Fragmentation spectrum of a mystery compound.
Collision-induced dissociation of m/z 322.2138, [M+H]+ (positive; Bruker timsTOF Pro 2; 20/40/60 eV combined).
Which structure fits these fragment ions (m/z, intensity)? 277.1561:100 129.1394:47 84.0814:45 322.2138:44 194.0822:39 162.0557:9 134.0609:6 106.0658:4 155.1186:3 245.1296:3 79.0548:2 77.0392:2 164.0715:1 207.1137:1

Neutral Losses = C2H7N (dimethylamine or ethylamine) to 277.1561
Formula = C17H27N3O3
Groups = ester, amide, methoxy, tertiary amine, pyrrolidine
Smiles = CCc1[nH]c(C(=O)N2CCCC2CN(C)C)c(C)c1C(=O)OC
